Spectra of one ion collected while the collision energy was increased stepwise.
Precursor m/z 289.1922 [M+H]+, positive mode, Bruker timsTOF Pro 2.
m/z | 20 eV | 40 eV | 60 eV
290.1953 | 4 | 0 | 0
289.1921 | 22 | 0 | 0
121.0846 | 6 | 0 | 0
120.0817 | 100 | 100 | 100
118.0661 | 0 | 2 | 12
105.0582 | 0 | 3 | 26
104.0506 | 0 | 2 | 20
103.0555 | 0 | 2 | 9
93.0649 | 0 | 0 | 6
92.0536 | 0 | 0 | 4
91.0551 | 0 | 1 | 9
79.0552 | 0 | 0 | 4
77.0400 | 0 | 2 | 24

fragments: 120.0817 C8H10N+, 118.0661 C8H8N+, 105.0582 C7H7N+, 104.0506 C7H6N+, 77.0400 C6H5+
formula: C17H24N2O2
smiles: C=CCOC1CCN(C(=O)CN(C)c2ccccc2)CC1
